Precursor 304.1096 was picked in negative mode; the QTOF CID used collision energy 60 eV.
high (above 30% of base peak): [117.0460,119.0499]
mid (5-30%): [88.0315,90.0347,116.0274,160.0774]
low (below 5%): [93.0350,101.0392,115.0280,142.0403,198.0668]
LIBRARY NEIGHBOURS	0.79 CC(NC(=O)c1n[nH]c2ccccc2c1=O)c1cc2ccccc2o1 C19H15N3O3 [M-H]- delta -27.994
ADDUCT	[M-H]-
NEUTRAL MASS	305.1164
FORMULA	C18H15N3O2
GROUPS	amide; benzene ring; furan; pyrazole
SMILES	CC(NC(=O)c1n[nH]c2ccccc12)c1cc2ccccc2o1
